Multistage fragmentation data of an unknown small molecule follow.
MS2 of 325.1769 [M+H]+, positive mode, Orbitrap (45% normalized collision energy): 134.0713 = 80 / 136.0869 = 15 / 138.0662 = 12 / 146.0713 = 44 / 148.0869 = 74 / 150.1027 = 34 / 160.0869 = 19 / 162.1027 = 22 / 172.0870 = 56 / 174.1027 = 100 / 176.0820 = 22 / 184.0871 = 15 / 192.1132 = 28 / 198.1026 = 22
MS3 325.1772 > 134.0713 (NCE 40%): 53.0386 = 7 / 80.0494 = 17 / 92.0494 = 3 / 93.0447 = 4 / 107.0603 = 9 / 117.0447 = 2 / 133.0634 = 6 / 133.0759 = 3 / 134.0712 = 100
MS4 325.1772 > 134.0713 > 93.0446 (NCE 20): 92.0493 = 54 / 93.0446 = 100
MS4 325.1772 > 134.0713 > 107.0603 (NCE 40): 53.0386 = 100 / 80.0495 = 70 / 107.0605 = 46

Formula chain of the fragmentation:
C17H21N6O+ -(C10H13N3O)-> C7H8N3+ -(C2H3N)-> C5H5N2+
C17H21N6O+ -(C10H13N3O)-> C7H8N3+ -(CHN)-> C6H7N2+
Formula: C17H20N6O
Smiles: Cc1cc(NCC2CCC(c3nc(C4CC4)n[nH]3)O2)c(C#N)cn1
Name: 4-({[(2R,5S)-5-(3-cyclopropyl-1H-1,2,4-triazol-5-yl)oxolan-2-yl]methyl}amino)-6-methylpyridine-3-carbonitrile
